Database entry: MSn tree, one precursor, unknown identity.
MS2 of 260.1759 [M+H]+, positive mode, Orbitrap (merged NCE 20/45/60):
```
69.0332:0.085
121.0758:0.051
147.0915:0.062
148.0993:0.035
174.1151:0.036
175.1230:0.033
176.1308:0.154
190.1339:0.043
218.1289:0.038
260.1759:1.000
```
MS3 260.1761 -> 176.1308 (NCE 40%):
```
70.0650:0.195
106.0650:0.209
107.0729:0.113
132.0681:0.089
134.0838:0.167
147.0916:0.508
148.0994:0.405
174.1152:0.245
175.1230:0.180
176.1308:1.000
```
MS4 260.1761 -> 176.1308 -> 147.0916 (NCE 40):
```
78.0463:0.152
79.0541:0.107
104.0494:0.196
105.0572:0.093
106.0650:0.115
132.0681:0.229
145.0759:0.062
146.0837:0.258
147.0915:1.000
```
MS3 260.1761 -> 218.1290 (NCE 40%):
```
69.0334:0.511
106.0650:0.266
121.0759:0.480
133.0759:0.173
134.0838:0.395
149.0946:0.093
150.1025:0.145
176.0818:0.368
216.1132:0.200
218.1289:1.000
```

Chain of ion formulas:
C15H22N3O+ -(C4H6NO)-> C11H16N2+ -(C2H5)-> C9H11N2+
C15H22N3O+ -(C3H6)-> C12H16N3O+
What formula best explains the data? C15H21N3O. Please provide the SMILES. C(=O)(NCc1cc(C)nc(N2CCCC2)c1)C1CC1.
